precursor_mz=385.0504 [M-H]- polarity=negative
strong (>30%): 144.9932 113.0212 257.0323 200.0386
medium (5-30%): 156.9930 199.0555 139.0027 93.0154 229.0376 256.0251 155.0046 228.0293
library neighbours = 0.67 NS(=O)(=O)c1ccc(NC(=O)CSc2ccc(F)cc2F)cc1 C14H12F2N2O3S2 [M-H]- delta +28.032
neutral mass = 386.0570
formula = C16H16F2N2O3S2
fragments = 200.0386 C8H10NO3S-; 156.9930 C7H3F2S-; 139.0027 C7H4FS-
smiles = CN(C)S(=O)(=O)c1cccc(NC(=O)CSc2ccc(F)cc2F)c1
instrument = Bruker timsTOF Pro 2
collision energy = 40 eV
ccs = 185.4
